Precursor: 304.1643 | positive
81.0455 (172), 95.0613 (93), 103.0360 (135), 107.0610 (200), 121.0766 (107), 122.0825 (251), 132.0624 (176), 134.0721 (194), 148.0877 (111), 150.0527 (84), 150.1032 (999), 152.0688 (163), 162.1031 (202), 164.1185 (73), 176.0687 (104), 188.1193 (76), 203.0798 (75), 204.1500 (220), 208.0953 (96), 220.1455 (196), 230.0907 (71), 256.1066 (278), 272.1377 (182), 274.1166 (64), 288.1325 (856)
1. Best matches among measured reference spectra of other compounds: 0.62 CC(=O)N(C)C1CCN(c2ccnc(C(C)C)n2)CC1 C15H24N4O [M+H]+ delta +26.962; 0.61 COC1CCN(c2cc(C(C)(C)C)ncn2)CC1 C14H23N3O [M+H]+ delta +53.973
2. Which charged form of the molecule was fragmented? [M+H]+
3. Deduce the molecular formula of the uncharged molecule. C14H20F3N3O
4. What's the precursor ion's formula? C14H21F3N3O+
5. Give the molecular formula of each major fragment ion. 288.1325 C13H17F3N3O+, 256.1066 C12H13F3N3+, 204.1500 C12H18N3+, 162.1031 C9H12N3+, 122.0825 C7H10N2+
6. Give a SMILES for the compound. C1CN(c2ccnc(C(C)C)n2)CCC1(OC)C(F)(F)F
7. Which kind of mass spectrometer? Bruker timsTOF Pro 2
8. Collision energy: 60 eV
